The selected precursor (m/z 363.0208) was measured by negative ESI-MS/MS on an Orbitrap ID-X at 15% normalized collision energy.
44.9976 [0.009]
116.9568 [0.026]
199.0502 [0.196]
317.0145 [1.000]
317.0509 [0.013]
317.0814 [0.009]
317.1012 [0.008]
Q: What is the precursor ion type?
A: [M+HCOO]-
Q: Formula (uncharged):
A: C15H11ClN2O2S
Q: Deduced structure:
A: O=C(NCc1ccnc(-c2ccco2)c1)c1ccc(Cl)s1
